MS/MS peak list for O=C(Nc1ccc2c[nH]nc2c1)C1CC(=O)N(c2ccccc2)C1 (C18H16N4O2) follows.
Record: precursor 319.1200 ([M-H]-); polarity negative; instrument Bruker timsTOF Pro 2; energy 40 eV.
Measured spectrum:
186.067 100
132.057 45
214.062 39
184.052 25
171.043 20
158.062 18
146.061 12
143.062 11
